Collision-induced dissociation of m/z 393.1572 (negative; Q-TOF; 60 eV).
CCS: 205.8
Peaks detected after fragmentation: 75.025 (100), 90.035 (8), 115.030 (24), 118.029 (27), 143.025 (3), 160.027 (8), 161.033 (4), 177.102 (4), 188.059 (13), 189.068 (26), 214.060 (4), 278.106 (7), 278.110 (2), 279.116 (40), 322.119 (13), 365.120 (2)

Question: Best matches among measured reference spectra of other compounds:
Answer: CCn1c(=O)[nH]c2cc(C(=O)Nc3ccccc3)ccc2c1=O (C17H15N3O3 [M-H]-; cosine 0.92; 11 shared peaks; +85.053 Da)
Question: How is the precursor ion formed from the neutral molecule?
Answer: [M-H]-
Question: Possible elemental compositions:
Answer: C11H26ClF3N8S (+0.8 ppm), C14H22N10O2S (-0.8 ppm), C21H22N4O4 (+0.9 ppm), C19H27FN4S2 (-4.2 ppm); 118 CHNOPSFCl formulas within 10 ppm
Question: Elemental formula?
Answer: C21H22N4O4
Question: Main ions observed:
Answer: 322.119 C18H16N3O3-; 214.060 C11H8N3O2-; 188.059 C10H8N2O2-; 177.102 C10H13N2O-; 160.027 C8H4N2O2-; 143.025 C8H3N2O-; 115.030 C7H3N2-
Question: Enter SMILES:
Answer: c1cc2c(=O)n(CC)c(=O)[nH]c2cc1C(=O)Nc1ccc(C(=O)N(C)C)c(C)c1
Question: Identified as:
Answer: N-[4-(dimethylcarbamoyl)-3-methylphenyl]-3-ethyl-2,4-dioxo-1,2,3,4-tetrahydroquinazoline-7-carboxamide
